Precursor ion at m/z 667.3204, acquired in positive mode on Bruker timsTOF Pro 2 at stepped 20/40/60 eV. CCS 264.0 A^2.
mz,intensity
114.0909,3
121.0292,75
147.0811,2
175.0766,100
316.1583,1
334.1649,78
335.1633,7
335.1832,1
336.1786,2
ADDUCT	[2M+H]+
FORMULA	C18H23NO5
PRECURSOR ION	C36H47N2O10+
FRAGMENTS	334.1649 C18H24NO5+, 175.0766 C11H11O2+, 121.0292 C7H5O2+, 114.0909 C6H12NO+
SMILES	O=C(O)CN(C(=O)c1ccc(OCC2CC2)cc1)C1CCOCC1
NAME	2-{1-[4-(cyclopropylmethoxy)phenyl]-N-(oxan-4-yl)formamido}acetic acid
